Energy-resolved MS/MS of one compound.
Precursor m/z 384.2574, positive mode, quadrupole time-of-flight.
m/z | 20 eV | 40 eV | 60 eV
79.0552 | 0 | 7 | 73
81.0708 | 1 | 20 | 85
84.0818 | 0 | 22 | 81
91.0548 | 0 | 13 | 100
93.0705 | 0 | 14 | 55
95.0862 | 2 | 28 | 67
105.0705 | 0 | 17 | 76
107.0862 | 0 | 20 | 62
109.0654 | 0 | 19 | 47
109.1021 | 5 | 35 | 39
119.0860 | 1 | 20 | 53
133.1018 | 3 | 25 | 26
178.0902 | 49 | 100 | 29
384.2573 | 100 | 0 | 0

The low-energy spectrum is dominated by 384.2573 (C21H38NO3S+), the high-energy spectrum by 91.0548 (C7H7+).
Q: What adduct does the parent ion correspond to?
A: [M+H]+
Q: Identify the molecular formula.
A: C21H37NO3S
Q: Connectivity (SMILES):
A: CCC(C)(C)C1CCC2(CC1)CC2C(=O)N1CCC(S(=O)(=O)CC)CC1
